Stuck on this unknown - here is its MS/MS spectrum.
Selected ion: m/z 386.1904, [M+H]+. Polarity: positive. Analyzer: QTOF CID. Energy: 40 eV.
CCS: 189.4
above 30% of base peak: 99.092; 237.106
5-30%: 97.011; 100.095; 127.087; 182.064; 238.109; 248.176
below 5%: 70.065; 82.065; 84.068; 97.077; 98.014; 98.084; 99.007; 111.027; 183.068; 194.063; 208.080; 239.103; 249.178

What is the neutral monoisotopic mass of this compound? 385.1824
Precursor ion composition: C21H28N3O2S+
Key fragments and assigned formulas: 248.176 C14H22N3O+, 237.106 C12H17N2OS+, 182.064 C9H12NOS+, 99.092 C5H11N2+, 97.011 C5H5S+
Looking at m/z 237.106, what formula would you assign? C12H17N2OS+
Anyone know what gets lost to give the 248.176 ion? C7H6OS
What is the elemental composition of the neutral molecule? C21H27N3O2S
Degrees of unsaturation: 10
Which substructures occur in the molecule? amide, tertiary amine, benzene ring, piperazine, thiophene
Any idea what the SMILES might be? Cc1cccc(C)c1NC(=O)CN1CCN(C(=O)CCc2cccs2)CC1
